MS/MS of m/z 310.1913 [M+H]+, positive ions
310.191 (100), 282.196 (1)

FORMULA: C19H23N3O
RDBE: 10
SMILES: C1CC1n1ccnc(N2CCC(Cc3ccccc3)CC2)c1=O
INSTRUMENT: Orbitrap ID-X
COLLISION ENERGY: NCE 20%
